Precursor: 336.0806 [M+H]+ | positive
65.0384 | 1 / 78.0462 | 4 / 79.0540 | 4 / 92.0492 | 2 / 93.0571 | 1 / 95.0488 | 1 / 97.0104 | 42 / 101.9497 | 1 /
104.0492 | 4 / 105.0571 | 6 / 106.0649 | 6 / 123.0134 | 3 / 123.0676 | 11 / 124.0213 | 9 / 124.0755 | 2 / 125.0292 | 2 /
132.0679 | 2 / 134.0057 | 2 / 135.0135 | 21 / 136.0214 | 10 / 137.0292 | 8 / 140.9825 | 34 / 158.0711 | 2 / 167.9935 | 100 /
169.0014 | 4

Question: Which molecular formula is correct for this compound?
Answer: C11H13N9S2
Question: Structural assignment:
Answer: Cn1nnnc1SCc1cccc(CSc2nnnn2C)n1
Question: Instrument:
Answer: Orbitrap ID-X
Question: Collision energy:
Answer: NCE 60
